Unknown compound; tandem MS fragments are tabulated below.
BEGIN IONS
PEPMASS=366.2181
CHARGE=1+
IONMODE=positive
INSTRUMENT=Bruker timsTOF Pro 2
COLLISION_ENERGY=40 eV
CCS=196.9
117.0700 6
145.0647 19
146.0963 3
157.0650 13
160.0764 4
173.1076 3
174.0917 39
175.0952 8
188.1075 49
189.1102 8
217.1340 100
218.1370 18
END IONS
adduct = [M+H]+
formula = C22H27N3O2
smiles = COc1ccccc1C1CNCCN1C(=O)c1ccc2c(c1)CCNCC2
